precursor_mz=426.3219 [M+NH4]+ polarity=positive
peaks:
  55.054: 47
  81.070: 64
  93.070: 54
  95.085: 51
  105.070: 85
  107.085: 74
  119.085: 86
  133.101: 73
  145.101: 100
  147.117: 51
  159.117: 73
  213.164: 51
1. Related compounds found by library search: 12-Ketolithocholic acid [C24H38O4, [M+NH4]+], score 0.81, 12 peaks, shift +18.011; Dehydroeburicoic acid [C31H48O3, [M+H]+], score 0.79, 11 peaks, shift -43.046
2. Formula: C24H40O5
3. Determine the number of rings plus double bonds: 5
4. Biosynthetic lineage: Terpenoids; Steroids
5. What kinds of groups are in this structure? carboxylic acid, alcohol, steroid-type tetracycle
6. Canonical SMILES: CC(CCC(=O)O)C1CCC2C3C(O)CC4CC(O)CCC4(C)C3CC(O)C12C
7. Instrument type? Orbitrap ID-X
8. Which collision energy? NCE 60%
